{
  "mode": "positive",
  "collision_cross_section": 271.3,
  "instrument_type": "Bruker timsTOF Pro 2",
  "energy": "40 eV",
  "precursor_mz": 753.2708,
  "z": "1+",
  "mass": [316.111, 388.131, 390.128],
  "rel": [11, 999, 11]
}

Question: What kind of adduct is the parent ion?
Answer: [2M+Na]+
Question: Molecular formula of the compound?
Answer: C17H23N3O4S
